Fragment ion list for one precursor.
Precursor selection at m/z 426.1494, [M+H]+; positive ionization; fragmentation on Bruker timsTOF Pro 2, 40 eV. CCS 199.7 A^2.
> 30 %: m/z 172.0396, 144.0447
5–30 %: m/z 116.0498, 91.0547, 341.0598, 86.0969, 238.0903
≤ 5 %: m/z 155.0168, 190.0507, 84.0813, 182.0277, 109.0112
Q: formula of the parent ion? C22H24N3O4S+. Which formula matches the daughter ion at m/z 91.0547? C7H7+. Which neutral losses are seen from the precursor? C5H11N (piperidine) to 341.0598. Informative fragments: 91.0547 = benzyl/tropylium; 84.0813 = tetrahydropyridinium (piperidine type). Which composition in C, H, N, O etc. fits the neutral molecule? C22H23N3O4S. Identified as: 2-hydroxy-N-{[2-(piperidine-1-sulfonyl)phenyl]methyl}quinoline-4-carboxamide. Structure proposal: c1(C(=O)NCc2ccccc2S(=O)(=O)N2CCCCC2)cc(O)nc2ccccc12.
